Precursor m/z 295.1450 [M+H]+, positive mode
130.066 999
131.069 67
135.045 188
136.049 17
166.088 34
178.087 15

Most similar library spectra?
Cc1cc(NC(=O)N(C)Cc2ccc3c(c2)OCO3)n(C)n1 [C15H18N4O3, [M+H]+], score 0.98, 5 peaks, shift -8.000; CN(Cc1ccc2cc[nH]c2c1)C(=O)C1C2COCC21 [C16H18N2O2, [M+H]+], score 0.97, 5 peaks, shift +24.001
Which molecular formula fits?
C18H18N2O2
Formula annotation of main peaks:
166.088 C9H12NO2+, 135.045 C8H7O2+, 130.066 C9H8N+
Elucidated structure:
CN(Cc1cccc2[nH]ccc12)C(=O)c1cccc(CO)c1
Instrument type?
Bruker timsTOF Pro 2
Collision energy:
20 eV
CCS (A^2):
171.7
